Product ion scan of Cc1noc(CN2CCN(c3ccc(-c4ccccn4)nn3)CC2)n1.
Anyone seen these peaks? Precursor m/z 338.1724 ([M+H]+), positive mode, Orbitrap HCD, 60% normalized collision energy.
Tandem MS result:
abundant (over 30%): 199.098 / 225.113
less abundant (5 to 30%): 56.049 / 80.049 / 82.065 / 96.044 / 173.082 / 185.082 / 197.082
low abundance (up to 5%): 78.034 / 104.049 / 131.060 / 158.071 / 170.071 / 171.079 / 172.086
